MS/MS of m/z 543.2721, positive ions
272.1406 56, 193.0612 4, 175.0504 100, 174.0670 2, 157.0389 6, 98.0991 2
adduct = [2M+H]+
formula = C15H17N3O2
fragments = 272.1406 C15H18N3O2+; 175.0504 C9H7N2O2+; 157.0389 C9H5N2O+
smiles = O=C(c1cccc2[nH]c(CO)nc12)N1CC2CCC1C2
name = (4-{2-azabicyclo[2.2.1]heptane-2-carbonyl}-1H-1,3-benzodiazol-2-yl)methanol
instrument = Bruker timsTOF Pro 2
collision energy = 60 eV
ccs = 226.8
